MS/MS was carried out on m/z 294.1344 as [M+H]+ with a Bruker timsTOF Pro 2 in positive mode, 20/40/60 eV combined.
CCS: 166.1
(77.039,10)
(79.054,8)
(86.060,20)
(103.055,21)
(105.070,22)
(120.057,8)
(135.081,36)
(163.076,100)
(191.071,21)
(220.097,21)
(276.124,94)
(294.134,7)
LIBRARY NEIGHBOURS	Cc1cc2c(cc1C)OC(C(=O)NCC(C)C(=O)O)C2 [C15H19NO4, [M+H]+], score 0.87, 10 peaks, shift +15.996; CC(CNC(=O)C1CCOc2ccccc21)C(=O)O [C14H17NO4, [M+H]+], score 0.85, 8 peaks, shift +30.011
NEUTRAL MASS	293.1263
CANDIDATE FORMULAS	C11H15F4N5 (+2.6 ppm), C15H19NO5 (+2.7 ppm), C13H16FN5O2 (-5.7 ppm), C10H17F2N5O3 (-9.6 ppm); 23 CHNOPSFCl formulas within 10 ppm
FORMULA	C15H19NO5
PRECURSOR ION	C15H20NO5+
SMILES	C(=O)(O)C(C)CNC(=O)C1COc2ccc(OC)cc2C1
